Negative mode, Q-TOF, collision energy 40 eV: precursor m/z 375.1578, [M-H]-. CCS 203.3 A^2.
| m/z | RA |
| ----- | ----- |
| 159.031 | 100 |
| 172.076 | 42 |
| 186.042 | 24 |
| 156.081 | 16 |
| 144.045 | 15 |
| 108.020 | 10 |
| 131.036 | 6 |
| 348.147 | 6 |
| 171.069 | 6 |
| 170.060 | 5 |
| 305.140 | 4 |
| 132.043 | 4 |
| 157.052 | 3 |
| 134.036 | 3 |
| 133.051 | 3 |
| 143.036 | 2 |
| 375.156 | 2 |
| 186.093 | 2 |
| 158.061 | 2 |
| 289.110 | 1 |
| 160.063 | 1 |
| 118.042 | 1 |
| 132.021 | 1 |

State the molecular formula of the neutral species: C20H20N6O2. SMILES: C12(CC1)CN(C(=O)Nc1cnn(-c3ncccn3)c1)Cc1ccc(OC)cc12.
